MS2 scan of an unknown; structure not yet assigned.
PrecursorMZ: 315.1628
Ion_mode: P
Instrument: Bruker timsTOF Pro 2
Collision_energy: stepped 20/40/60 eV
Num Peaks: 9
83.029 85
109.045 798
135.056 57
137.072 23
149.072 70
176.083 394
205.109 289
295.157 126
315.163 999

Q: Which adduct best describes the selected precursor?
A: [M+H]+
Q: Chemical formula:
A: C17H19FN4O
Q: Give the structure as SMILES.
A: Cc1oc2nc(CN(C)Cc3ccc(F)cc3)nc(N)c2c1C
